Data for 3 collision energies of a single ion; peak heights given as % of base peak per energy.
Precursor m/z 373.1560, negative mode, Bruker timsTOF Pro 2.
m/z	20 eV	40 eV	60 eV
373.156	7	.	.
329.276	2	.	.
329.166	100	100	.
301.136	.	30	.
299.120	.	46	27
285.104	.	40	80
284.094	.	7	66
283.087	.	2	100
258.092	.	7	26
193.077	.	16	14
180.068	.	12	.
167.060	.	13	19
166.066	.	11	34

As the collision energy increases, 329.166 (C22H21N2O-) gives way to 283.087 (C19H11N2O-) as the dominant ion.
{"adduct": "[M-H]-", "formula": "C23H22N2O3", "smiles": "n1c2c(c(C(=O)O)c3ccccc13)CN(CC)CC2=Cc1cccc(OC)c1"}
